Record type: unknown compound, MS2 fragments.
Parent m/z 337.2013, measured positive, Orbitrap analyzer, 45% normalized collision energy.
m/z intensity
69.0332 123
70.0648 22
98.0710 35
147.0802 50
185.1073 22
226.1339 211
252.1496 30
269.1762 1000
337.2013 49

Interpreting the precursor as [M+H]+ gives M = 337.2013 - 1.0073, i.e. 336.1940 Da.
We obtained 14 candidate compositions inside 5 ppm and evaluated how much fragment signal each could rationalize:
C12H28N6O3S -1.0 ppm, 95%
C10H22F2N10O -1.7 ppm, 97%
C20H24N4O -2.9 ppm, 100%
C13H29N4O4P +4.1 ppm, 93%
C20H24N4O (-2.9 ppm, RDBE 11) gives the best fit to the product ions.
Interpretation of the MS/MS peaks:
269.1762 C16H21N4+, loss of C4H4O
252.1496 C16H18N3+, loss of C4H7NO
226.1339 C14H16N3+, loss of C6H9NO
69.0332 C4H5O+, loss of C16H20N4
Interpreted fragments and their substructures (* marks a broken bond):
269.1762 *N1CCN(c2ccc(-c3ccc(C)cc3C)nn2)CC1
252.1496 *CCN(CC*)c1ccc(-c2ccc(C)cc2C)nn1
69.0332 *C(=O)C1CC1
What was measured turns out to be Cc1ccc(-c2ccc(N3CCN(C(=O)C4CC4)CC3)nn2)c(C)c1, i.e. C20H24N4O.
